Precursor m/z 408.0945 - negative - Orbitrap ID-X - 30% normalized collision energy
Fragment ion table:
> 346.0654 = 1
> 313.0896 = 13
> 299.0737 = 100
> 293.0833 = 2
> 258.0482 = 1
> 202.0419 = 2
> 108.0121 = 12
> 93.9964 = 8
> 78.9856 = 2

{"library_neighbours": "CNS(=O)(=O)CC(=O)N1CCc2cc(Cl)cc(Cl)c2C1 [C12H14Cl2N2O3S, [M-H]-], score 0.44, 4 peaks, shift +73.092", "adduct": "[M-H]-", "neutral_mass": "409.1020", "candidate_formulas": "C13H22F3NO8S (-0.1 ppm), C17H17F2N5O3S (-0.6 ppm), C15H20FNO11 (-0.6 ppm); 94 CHNOPSFCl formulas within 5 ppm", "formula": "C17H17F2N5O3S", "smiles": "CN1C(N)=NC(C)(c2cc(NC(=O)c3ccc(F)cn3)ccc2F)CS1(=O)=O", "name": "Verubecestat"}
